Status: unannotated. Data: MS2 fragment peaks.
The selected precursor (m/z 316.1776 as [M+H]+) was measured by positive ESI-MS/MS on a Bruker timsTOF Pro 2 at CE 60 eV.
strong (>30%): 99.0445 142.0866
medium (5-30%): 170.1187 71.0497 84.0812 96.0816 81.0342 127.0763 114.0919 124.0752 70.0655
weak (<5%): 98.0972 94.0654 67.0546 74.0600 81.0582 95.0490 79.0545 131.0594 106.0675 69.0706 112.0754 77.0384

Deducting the [M+H]+ adduct from the precursor gives 316.1776 - 1.0073 = 315.1703 Da.
Searched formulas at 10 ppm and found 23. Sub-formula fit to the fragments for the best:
C13H22FN5O3 -1.1 ppm, 100%
C16H21N5O2 +2.5 ppm, 100%
C15H25NO6 +6.8 ppm, 100%
C13H25N5O2S -8.2 ppm, 100%
C16H21N5O2 and C15H25NO6 explain the fragments about equally well. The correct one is C16H21N5O2 (+2.5 ppm, RDBE 9).
Interpreting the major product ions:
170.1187 C9H16NO2+, loss of C7H6N4
142.0866 C7H12NO2+, loss of C9H10N4
99.0445 C5H7O2+, loss of C11H15N5
84.0812 C5H10N+, loss of C11H12N4O2; tetrahydropyridinium (piperidine type)
71.0497 C4H7O+, loss of C12H15N5O
Portions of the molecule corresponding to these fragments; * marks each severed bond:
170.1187 *CN1CCCC(C(=O)OCC)C1
84.0812 *C1CCCN(*)C1
In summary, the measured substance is n1nnn(-c2ccccc2)c1CN1CCCC(C(=O)OCC)C1, of composition C16H21N5O2.
